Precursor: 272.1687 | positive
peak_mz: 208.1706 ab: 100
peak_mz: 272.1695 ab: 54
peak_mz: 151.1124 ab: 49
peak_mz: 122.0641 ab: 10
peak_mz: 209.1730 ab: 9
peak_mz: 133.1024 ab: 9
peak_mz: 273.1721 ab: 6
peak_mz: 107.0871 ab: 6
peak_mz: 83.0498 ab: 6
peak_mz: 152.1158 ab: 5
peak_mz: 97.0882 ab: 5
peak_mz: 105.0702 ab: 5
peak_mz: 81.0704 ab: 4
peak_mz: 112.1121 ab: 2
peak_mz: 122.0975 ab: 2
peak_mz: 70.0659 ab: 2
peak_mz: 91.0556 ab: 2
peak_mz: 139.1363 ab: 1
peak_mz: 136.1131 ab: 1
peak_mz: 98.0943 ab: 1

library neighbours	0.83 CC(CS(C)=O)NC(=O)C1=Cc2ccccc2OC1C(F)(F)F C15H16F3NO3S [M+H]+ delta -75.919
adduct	[M+H]+
formula	C14H25NO2S
fragments	208.1706 C13H22NO+; 151.1124 C10H15O+; 133.1024 C10H13+; 122.0641 C4H12NOS+; 107.0871 C8H11+
smiles	C1CC2C(NCC(C)S(C)=O)C3(CCCC3)C2O1
instrument	Bruker timsTOF Pro 2
collision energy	20 eV
